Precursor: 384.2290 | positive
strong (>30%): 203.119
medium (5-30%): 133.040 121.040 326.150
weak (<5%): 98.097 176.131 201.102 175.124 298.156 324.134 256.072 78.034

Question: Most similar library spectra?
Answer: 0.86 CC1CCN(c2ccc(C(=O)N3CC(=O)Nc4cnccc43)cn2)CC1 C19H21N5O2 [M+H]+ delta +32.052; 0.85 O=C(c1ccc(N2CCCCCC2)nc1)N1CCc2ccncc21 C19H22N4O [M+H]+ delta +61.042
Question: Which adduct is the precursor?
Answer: [M+H]+
Question: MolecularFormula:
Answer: C22H29N3O3
Question: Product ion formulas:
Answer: 326.150 C18H20N3O3+, 203.119 C12H15N2O+, 133.040 C7H5N2O+, 121.040 C6H5N2O+, 98.097 C6H12N+
Question: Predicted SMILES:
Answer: CCOc1ccc(OCC)c(NC(=O)c2ccc(N3CCCCCC3)nc2)c1
Question: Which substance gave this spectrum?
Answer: 6-(azepan-1-yl)-N-(2,5-diethoxyphenyl)pyridine-3-carboxamide
Question: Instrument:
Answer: Bruker timsTOF Pro 2
Question: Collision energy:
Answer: 60 eV
Question: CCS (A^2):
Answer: 206.9
